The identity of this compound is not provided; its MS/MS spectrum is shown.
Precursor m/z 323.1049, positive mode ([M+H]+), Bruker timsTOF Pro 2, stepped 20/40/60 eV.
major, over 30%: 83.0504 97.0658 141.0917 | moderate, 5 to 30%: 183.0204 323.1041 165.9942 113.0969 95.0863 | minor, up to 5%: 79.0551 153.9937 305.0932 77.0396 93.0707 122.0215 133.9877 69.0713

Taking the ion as [M+H]+, the neutral mass is 323.1049 - 1.0073 = 322.0976 Da.
Of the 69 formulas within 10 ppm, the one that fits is C13H17F3N2O2S (+4.2 ppm, RDBE 5).
Given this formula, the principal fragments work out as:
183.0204 C5H6F3N2S+, loss of C8H12O2
165.9942 C5H3F3NS+, loss of C8H15NO2
141.0917 C8H13O2+, loss of C5H5F3N2S
113.0969 C7H13O+, loss of C6H5F3N2OS
97.0658 C6H9O+, loss of C7H9F3N2OS
95.0863 C7H11+, loss of C6H7F3N2O2S
83.0504 C5H7O+, loss of C8H11F3N2OS
Substructure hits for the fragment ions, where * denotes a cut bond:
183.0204 *NCc1nc(C(F)(F)F)cs1
165.9942 *Cc1nc(C(F)(F)F)cs1
141.0917 *C(=O)C(C)C1CCOCC1
113.0969 *C(C)C1CCOCC1
Which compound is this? 2-(oxan-4-yl)-N-{[4-(trifluoromethyl)-1,3-thiazol-2-yl]methyl}propanamide, C13H17F3N2O2S, SMILES CC(C(=O)NCc1nc(C(F)(F)F)cs1)C1CCOCC1.
